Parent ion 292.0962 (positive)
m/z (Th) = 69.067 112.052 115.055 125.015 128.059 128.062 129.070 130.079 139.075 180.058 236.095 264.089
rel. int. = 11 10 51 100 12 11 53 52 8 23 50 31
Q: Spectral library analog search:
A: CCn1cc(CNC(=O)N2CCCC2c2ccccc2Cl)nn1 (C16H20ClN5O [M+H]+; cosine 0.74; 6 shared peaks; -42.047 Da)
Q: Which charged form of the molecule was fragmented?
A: [M+H]+
Q: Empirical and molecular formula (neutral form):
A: C13H14ClN5O
Q: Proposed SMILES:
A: O=C(Cn1cnnn1)N1CC(Cc2ccccc2Cl)C1
Q: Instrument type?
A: Bruker timsTOF Pro 2
Q: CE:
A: 20/40/60 eV combined
Q: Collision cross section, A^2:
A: 261.6
